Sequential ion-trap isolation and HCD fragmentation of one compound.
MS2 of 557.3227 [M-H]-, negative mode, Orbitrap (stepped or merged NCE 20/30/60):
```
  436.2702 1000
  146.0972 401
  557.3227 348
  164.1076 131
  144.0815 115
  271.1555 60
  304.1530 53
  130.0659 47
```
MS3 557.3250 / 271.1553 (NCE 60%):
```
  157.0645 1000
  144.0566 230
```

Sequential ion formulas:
C32H41N6O3-, minus C17H22N2O2 gives C15H19N4O-
1. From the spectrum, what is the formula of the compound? C32H42N6O3
2. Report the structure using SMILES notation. n1(Cc2nc(C)ccc2O)c(NCCCN2CCOCC2)nc2ccc(CNc3cc(C)ccc3CCCO)cc21
